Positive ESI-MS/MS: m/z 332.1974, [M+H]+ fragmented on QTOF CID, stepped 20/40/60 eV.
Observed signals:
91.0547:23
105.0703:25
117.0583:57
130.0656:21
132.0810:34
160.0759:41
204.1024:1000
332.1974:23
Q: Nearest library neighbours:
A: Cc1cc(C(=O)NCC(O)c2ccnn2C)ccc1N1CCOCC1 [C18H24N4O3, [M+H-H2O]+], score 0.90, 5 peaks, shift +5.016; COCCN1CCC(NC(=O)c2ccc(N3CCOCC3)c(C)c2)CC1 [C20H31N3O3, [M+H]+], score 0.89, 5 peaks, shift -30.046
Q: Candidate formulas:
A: C18H25N3O3 (+1.6 ppm), C16H27F2N3S (+2.3 ppm), C16H30NO4P (-3.4 ppm), C13H25F4N3O2 (+5.5 ppm), C11H22FN9O2 (+6.3 ppm); 23 CHNOPSFCl formulas within 10 ppm
Q: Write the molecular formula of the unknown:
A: C18H25N3O3
Q: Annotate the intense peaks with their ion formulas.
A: 204.1024 C12H14NO2+; 160.0759 C10H10NO+; 132.0810 C9H10N+; 117.0583 C8H7N+
Q: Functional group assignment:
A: amide; lactam; aniline nitrogen; benzene ring; morpholine
Q: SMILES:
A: Cc1cc(C(=O)NC2CCC(=O)NC2C)ccc1N1CCOCC1
Q: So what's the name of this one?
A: 3-methyl-N-(2-methyl-6-oxopiperidin-3-yl)-4-(morpholin-4-yl)benzamide
